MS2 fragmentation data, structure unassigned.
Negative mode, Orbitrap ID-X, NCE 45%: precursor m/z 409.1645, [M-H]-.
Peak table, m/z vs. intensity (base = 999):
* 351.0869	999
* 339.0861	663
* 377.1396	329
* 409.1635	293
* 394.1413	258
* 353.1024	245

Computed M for [M-H]-: 409.1645 + 1.0073 = 410.1718
68 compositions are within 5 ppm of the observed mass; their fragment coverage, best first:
C18H27N4O5P -0.3 ppm, 100%
C16H27F5O6 -2.4 ppm, 100%
C24H26O6 -2.8 ppm, 100%
Rather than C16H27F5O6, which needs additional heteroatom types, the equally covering C24H26O6 is selected (-2.8 ppm, RDBE 12).
The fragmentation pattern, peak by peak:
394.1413 C23H22O6-, loss of a methyl radical (CH3)
377.1396 C23H21O5-, loss of methanol (CH4O)
353.1024 C20H17O6-, loss of butene (C4H8)
351.0869 C20H15O6-, loss of C4H10
339.0861 C19H15O6-, loss of C5H10
On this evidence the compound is 3-isomangostin (C24H26O6), SMILES COc1c(O)cc2oc3cc4c(c(O)c3c(=O)c2c1CC=C(C)C)CCC(C)(C)O4.
Which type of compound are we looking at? Organoheterocyclic compounds / Benzopyrans
